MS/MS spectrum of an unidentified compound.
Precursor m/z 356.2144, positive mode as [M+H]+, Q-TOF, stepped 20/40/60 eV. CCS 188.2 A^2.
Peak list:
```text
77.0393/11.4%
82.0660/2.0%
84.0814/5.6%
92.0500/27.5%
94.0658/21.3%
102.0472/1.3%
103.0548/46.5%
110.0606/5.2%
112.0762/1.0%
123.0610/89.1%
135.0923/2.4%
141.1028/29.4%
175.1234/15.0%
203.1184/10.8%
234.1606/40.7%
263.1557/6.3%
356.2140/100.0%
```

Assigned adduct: [M+H]+. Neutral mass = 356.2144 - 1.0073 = 355.2071 Da.
Mass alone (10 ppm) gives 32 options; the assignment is C21H26FN3O, error +3.2 ppm, RDBE 10.
Annotated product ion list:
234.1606 C13H20N3O+, loss of C8H7F
203.1184 C12H15N2O+, loss of C9H12FN
175.1234 C11H15N2+, loss of C10H12FNO
141.1028 C7H13N2O+, loss of C14H14FN
123.0610 C8H8F+, loss of C13H19N3O
103.0548 C8H7+, loss of C13H20FN3O
92.0500 C6H6N+, loss of C15H21FN2O
Portions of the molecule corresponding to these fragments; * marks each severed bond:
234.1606 *N(C)C(=O)C1CCCN(Cc2cccnc2)C1
203.1184 *C(=O)C1CCCN(Cc2cccnc2)C1
175.1234 *C1CCCN(Cc2cccnc2)C1
141.1028 *N1CCCC(C(=O)N(*)C)C1
Formula C21H26FN3O - structure CC(c1ccc(F)cc1)N(C)C(=O)C1CCCN(Cc2cccnc2)C1.
